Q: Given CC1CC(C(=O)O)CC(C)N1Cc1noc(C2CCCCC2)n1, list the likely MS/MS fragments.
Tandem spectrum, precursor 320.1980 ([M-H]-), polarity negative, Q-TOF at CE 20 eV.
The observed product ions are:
MZ 151.0886; intensity 100; id C8H11N2O-
MZ 193.1018; intensity 6
MZ 276.2084; intensity 13; id C16H26N3O-
MZ 320.2008; intensity 2; id C17H26N3O3-
CCS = 185.1
